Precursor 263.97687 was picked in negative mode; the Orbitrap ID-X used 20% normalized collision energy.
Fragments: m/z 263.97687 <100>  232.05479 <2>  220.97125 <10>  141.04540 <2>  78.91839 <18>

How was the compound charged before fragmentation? [M-H]-. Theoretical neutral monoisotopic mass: 264.9851. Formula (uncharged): C10H8BrN3O. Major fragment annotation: 220.97125 C9H6BrN2-, 78.91839 Br-. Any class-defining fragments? 78.91839 = bromide. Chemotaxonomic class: Diazines / Pyrimidines and pyrimidine derivatives. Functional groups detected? benzene ring; pyrimidine; aryl bromide. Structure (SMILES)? c1ccc(-c2[nH]c(N)nc(=O)c2Br)cc1.
